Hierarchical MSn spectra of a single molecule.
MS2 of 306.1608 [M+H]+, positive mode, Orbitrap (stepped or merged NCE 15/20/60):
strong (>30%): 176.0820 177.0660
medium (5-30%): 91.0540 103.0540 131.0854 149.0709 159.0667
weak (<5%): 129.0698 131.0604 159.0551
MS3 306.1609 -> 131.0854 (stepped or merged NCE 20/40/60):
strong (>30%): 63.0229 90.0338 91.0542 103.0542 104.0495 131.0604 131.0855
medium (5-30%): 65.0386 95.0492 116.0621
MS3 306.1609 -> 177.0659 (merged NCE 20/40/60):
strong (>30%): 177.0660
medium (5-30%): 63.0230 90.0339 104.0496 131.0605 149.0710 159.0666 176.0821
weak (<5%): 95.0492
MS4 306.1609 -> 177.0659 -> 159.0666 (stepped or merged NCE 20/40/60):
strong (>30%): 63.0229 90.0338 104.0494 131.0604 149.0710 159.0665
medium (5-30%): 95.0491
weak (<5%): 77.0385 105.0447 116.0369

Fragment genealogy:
C19H20N3O+ -(C9H9N3O)-> C10H11+
{"formula": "C19H19N3O", "smiles": "c12nc(C)[nH]c1cccc2C(=O)NC1(c2ccccc2)CCC1"}
